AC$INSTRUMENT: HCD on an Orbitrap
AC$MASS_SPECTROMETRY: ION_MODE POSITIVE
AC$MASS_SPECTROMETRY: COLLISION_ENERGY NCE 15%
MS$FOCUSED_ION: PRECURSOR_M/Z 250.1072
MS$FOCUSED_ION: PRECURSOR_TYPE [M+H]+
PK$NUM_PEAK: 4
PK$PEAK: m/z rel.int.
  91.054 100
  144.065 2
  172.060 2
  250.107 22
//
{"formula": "C13H15NO4", "fragments": "91.054 C7H7+", "smiles": "CC1OCC(=O)N(Cc2ccccc2)C1C(=O)O"}
